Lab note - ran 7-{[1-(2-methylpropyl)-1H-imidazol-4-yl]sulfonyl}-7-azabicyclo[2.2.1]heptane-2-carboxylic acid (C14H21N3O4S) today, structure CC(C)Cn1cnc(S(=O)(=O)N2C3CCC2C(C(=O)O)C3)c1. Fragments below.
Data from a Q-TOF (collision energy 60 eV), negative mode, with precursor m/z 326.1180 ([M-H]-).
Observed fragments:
# strong
123.093, 187.055
# medium
77.966, 82.017, 129.985, 146.003, 202.066, 228.081
CCS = 172.9
